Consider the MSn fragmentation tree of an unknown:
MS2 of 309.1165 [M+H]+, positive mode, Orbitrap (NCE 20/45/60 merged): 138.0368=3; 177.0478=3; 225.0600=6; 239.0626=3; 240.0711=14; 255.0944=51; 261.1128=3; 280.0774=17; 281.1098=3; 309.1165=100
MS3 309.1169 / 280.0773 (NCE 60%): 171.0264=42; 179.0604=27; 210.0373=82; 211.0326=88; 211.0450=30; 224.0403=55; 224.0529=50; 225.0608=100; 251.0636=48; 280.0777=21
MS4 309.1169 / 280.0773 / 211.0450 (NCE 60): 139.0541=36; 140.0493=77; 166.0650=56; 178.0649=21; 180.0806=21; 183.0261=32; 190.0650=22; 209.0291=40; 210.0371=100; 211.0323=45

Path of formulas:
C17H17N4S+, minus C2H5 gives C15H12N4S+, minus C2H3N3 gives C13H9NS+
Which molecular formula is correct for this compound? C17H16N4S. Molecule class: Organoheterocyclic compounds > Thienodiazepines. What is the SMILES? CCc1cc2c(s1)-n1c(C)nnc1CN=C2c1ccccc1. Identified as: Deschloroetizolam.
